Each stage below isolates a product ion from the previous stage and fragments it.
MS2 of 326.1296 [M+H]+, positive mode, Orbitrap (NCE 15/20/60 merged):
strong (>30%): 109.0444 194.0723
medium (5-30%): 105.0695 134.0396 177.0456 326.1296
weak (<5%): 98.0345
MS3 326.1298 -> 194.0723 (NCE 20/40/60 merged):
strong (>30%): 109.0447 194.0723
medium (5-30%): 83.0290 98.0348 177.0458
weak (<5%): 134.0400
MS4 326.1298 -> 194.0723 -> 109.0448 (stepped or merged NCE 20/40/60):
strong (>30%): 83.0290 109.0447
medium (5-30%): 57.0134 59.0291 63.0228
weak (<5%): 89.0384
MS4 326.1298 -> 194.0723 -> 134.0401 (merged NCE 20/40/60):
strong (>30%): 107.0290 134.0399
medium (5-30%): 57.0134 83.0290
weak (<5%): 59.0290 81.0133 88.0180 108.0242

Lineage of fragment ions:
C18H17FN3O2+ -(C9H8O)-> C9H9FN3O+ -(C2H3N3O)-> C7H6F+
C18H17FN3O2+ -(C9H8O)-> C9H9FN3O+ -(CH4N2O)-> C8H5FN+
1. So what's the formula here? C18H16FN3O2
2. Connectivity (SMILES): Cc1ccc(CC(=O)Nc2nnc(Cc3ccc(F)cc3)o2)cc1
